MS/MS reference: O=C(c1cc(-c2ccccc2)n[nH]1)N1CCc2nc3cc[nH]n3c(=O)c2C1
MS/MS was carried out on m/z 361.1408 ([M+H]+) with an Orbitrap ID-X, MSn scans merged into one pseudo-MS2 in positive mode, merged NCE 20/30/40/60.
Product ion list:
-----
1) 361.1404 ... 24 "C19H17N6O2+"
2) 191.0927 ... 6 "C9H11N4O+"
3) 189.0658 ... 36
4) 188.0818 ... 17 "C10H10N3O+"
5) 174.0662 ... 100 "C9H8N3O+"
6) 171.0553 ... 25 "C10H7N2O+"
7) 162.0661 ... 8 "C8H8N3O+"
8) 146.0711 ... 29 "C8H8N3+"
9) 120.0555 ... 6 "C6H6N3+"
10) 119.0603 ... 15
11) 116.0494 ... 29
12) 115.0542 ... 11
13) 92.0494 ... 4
14) 89.0385 ... 7
15) 81.0571 ... 7
16) 81.0333 ... 6
17) 80.0493 ... 23
18) 67.0289 ... 11 "C3H3N2+"
19) 65.0385 ... 5
20) 53.0385 ... 23
-----
